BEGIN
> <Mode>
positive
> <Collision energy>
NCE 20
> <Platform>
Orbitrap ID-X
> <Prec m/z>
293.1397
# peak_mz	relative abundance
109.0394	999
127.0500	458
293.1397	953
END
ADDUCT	[M+H]+
NEUTRAL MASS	292.1324
CANDIDATE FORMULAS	C17H16N4O (0.0 ppm), C17H24S2 (+1.6 ppm), C14H25FOS2 (-2.3 ppm), C9H20N6O3S (+2.3 ppm); 12 CHNOPSFCl formulas within 5 ppm
FORMULA	C17H16N4O
SMILES	Cn1ccc(C(=O)Nc2ccc(Cc3ccncc3)cc2)n1
